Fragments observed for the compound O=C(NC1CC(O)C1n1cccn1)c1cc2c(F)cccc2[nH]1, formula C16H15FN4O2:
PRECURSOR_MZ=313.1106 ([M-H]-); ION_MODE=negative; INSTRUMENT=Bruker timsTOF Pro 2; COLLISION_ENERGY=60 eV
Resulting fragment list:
134.042 [100], 114.035 [52], 133.034 [6], 159.037 [3]
